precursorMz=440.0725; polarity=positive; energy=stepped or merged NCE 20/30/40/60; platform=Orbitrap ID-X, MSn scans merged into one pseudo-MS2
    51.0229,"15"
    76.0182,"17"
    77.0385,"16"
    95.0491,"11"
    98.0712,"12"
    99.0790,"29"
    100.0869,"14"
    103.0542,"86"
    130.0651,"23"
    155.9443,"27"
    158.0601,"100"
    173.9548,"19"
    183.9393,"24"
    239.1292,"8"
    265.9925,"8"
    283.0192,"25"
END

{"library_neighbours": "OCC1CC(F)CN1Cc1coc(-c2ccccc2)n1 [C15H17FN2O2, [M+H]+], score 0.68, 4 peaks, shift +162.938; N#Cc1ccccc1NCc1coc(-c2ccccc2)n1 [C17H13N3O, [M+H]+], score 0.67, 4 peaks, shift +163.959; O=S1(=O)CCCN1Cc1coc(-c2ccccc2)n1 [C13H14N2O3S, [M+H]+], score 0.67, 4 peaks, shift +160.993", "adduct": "[M+H]+", "formula": "C20H18BrN5O2", "smiles": "Cc1ccc2[nH]c(-c3nc(CCN(C)C(=O)c4cncc(Br)c4)no3)cc2c1", "name": "5-BROMO-N-METHYL-N-{2-[5-(5-METHYL-1H-INDOL-2-YL)-1,2,4-OXADIAZOL-3-YL]ETHYL}PYRIDINE-3-CARBOXAMIDE"}
